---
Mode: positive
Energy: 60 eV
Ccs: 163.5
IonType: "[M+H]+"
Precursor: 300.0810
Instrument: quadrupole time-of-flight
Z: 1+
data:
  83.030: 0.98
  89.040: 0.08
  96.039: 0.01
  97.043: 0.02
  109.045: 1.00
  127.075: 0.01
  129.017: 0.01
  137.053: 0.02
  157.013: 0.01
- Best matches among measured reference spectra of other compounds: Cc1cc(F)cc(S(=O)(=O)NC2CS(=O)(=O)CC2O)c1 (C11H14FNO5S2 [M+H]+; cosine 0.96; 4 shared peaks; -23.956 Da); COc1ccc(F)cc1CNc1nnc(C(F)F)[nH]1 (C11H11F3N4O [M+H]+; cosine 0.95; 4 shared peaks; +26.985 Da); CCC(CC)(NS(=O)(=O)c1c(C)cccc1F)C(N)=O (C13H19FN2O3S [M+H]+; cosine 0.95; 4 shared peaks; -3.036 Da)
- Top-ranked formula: C12H14FN3O3S
- Major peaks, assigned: 109.045 C7H6F+
- Which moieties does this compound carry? sulfonamide; benzene ring; aryl fluoride
- Write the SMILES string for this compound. Cc1cccc(F)c1S(=O)(=O)Nc1nnc(C(C)C)o1
- Identity: 2-fluoro-6-methyl-N-[5-(propan-2-yl)-1,3,4-oxadiazol-2-yl]benzene-1-sulfonamide
